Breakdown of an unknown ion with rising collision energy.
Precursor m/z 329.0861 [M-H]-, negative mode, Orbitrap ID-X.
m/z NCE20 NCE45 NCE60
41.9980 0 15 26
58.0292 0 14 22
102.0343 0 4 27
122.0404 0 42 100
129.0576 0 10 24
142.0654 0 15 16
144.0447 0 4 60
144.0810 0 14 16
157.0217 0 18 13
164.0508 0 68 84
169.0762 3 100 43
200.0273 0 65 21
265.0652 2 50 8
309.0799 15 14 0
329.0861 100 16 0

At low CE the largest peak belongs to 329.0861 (C18H15ClFN2O-); by high CE, 122.0404 (C7H5FN-) is largest.
Assigned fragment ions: 309.0799 C18H14ClN2O-, 169.0762 C11H9N2-, 144.0810 C10H10N-, 144.0447 C9H6NO-, 142.0654 C10H8N-, 129.0576 C9H7N-, 122.0404 C7H5FN-, 102.0343 C7H4N-
Which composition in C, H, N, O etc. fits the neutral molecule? C18H16ClFN2O
What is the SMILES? O=C(CCc1ccc2[nH]ccc2c1)NCc1ccc(F)c(Cl)c1
Identity: N-[(3-CHLORO-4-FLUOROPHENYL)METHYL]-3-(1H-INDOL-5-YL)PROPANAMIDE
